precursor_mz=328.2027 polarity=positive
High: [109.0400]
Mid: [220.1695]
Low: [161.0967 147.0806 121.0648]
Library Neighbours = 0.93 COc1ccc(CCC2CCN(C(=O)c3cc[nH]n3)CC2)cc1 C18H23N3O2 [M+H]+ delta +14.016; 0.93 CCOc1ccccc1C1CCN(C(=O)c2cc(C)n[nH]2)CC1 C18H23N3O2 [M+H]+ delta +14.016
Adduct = [M+H]+
Candidate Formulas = C12H25N9S (+0.2 ppm), C19H25N3O2 (+2.3 ppm), C17H30NO3P (-2.8 ppm), C14H31FNO4P (-6.3 ppm); 27 CHNOPSFCl formulas within 10 ppm
Formula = C19H25N3O2
Fragments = 220.1695 C14H22NO+, 121.0648 C8H9O+, 109.0400 C5H5N2O+
Groups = amide; methoxy; benzene ring; piperidine; pyrazole
Smiles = COc1ccc(CCC2CCN(C(=O)c3cc(C)n[nH]3)CC2)cc1
Instrument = Bruker timsTOF Pro 2
Collision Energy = 40 eV
Ccs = 185.5
